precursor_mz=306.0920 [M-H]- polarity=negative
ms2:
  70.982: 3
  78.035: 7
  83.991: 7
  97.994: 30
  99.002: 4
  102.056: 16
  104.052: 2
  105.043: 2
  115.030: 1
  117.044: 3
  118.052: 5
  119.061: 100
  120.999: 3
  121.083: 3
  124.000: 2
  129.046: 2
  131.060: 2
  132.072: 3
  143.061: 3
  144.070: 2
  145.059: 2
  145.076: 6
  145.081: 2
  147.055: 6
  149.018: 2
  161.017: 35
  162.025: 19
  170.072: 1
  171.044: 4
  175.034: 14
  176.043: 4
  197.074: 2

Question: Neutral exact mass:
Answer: 307.0991
Question: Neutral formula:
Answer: C14H17N3O3S
Question: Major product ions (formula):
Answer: 175.034 C9H7N2S-; 161.017 C8H5N2S-; 119.061 C7H7N2-; 118.052 C4H8NO3-; 102.056 C4H8NO2-; 83.991 C3H2NS-
Question: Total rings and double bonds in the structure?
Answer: 8
Question: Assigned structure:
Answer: Cc1cc(C(=O)NC(C)(C)C(=O)O)c(C)n1-c1nccs1
Question: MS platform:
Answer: Bruker timsTOF Pro 2
Question: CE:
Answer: 60 eV
Question: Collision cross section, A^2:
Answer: 182.0
